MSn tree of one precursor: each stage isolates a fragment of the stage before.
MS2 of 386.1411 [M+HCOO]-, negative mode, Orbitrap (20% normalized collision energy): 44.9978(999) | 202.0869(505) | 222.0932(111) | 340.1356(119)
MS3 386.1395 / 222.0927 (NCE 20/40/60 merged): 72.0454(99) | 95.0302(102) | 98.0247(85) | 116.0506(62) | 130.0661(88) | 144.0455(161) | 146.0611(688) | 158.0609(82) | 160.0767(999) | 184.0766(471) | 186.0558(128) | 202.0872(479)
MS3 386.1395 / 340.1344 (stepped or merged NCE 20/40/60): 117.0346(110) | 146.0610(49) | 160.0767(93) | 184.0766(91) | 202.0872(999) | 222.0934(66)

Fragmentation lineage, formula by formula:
C21H21FNO5-, minus CH2O2 gives C20H19FNO3-
Write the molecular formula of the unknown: C20H20FNO3. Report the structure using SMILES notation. CC(O)(CNC(=O)CCc1ccccc1F)c1cc2ccccc2o1. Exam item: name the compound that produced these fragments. N-[2-(1-benzofuran-2-yl)-2-hydroxypropyl]-3-(2-fluorophenyl)propanamide.
